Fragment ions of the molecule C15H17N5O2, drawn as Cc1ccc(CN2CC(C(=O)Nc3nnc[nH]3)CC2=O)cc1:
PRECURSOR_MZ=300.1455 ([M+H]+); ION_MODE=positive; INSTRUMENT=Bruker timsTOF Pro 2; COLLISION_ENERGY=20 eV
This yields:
105.070: 100 (C8H9+); 134.097: 15 (C9H12N+); 300.146: 9 (C15H18N5O2+); 167.057: 6 (C6H7N4O2+); 196.083: 5 (C7H10N5O2+)
208.083: 3 (C8H10N5O2+); 179.057: 2 (C7H7N4O2+)
Ion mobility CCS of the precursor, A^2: 164.2
